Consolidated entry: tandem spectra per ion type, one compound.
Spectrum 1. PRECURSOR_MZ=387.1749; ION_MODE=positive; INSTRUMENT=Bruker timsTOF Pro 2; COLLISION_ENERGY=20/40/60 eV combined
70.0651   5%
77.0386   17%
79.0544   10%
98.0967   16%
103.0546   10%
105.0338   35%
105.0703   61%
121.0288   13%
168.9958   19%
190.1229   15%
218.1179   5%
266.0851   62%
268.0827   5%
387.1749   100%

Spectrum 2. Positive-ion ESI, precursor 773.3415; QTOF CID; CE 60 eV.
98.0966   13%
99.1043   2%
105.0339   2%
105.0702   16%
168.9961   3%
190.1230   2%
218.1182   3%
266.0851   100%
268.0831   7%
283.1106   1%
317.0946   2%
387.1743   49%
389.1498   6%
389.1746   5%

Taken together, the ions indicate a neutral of 386.1676 from 387.1749 as [M+H]+; 386.1671 from 773.3415 as [2M+H]+.
Which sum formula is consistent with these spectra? C21H26N2O3S
What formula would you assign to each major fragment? from the [2M+H]+ precursor, 266.0851 C13H16NO3S+; 168.9961 C7H5O3S+; 105.0702 C8H9+; 98.0966 C6H12N+
Candidate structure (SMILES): O=C(NCCc1ccccc1)c1cccc(S(=O)(=O)N2CCCCCC2)c1
